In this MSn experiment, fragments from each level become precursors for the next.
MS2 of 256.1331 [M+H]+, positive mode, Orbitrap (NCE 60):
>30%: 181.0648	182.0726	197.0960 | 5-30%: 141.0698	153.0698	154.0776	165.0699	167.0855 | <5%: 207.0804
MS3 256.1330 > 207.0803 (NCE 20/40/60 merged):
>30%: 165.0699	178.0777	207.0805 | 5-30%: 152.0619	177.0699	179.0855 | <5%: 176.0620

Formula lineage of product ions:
C16H18NO2+ -(CH7NO)-> C15H11O+
FORMULA	C16H17NO2
SMILES	COC(=O)CC(N)c1ccc(-c2ccccc2)cc1
